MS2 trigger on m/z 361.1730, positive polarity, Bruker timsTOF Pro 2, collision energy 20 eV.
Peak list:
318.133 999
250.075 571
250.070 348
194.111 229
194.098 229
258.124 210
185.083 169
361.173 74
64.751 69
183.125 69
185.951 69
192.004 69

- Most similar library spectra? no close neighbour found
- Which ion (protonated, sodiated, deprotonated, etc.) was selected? [M+H]+
- From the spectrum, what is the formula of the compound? C20H22F2N2O2
- The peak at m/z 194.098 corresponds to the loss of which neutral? C9H10FNO
- Which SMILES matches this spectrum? CC(C)C(NC(=O)c1ccc(F)cc1)C(=O)NCCc1ccc(F)cc1
